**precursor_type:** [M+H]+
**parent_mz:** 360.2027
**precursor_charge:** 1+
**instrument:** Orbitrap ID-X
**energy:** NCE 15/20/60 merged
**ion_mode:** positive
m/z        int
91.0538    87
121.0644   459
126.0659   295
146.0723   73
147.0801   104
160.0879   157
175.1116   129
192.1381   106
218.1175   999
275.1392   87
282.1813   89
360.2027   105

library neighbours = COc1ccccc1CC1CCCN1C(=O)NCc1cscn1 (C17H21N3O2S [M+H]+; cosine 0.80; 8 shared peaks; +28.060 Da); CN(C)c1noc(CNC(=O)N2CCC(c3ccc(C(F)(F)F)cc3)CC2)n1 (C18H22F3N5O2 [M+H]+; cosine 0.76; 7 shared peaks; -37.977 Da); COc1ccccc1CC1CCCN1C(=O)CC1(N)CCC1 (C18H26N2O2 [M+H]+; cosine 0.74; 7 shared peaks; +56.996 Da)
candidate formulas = C18H25N5O3 (-0.9 ppm), C14H29F3N3O2P (+1.3 ppm), C17H29NO7 (+2.8 ppm), C15H31F2NO4S (+3.4 ppm); 20 CHNOPSFCl formulas within 5 ppm
formula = C18H25N5O3
diagnostic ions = 91.0538 = benzyl/tropylium
groups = methoxy; urea; benzene ring; piperidine
smiles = COc1cccc(C2CCN(C(=O)NCc3nc(N(C)C)no3)CC2)c1
